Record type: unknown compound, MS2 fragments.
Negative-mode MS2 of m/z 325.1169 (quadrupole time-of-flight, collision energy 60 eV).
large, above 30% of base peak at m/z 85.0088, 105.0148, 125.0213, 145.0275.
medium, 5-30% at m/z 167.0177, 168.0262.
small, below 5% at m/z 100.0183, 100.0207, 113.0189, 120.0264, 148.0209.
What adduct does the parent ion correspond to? [M-H]-. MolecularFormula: C16H17F3N2O2. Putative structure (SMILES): O=C(Cc1cc(F)c(F)cc1F)NC1CCC(=O)NC1C1CC1.
